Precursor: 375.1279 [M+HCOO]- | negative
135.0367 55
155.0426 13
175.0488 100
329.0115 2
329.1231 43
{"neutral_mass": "330.1304", "formula": "C14H17F3N4O2", "neutral_losses": "CH2O2 (formic acid from the adduct) to 329.1231", "smiles": "Cc1cc(NC(=O)NC2CC(CC(N)=O)C2)cnc1C(F)(F)F", "instrument": "Bruker timsTOF Pro 2", "collision_energy": "stepped 20/40/60 eV", "ccs": "258.1"}
